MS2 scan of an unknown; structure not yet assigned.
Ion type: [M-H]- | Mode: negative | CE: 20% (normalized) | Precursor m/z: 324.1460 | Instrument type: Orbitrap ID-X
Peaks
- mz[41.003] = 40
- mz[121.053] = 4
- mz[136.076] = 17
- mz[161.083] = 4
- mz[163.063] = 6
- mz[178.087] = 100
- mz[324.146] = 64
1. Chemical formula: C17H19N5O2
2. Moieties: amide; methoxy; benzene ring; imidazole
3. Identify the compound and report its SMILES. COc1ccc(NC(=O)CCNc2cnc3cnccn23)c(C)c1
4. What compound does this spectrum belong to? 3-({IMIDAZO[1,2-A]PYRAZIN-3-YL}AMINO)-N-(4-METHOXY-2-METHYLPHENYL)PROPANAMIDE
